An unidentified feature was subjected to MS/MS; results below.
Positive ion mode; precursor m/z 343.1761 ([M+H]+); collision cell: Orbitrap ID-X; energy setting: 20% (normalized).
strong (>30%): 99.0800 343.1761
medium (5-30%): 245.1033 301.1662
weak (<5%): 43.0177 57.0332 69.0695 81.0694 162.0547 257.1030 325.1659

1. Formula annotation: C18H22N4O3
2. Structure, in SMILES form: CC(=O)Nc1ccc(C(=O)Nc2cnn(CC3CCOCC3)c2)cc1
